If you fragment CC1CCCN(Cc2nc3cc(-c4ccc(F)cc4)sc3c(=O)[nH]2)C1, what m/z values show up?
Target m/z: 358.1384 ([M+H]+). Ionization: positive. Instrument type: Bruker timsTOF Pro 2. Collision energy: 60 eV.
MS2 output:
strong (>30%): 112.113
medium (5-30%): 158.040 229.023 232.024 247.034
weak (<5%): 84.082 204.028 230.008
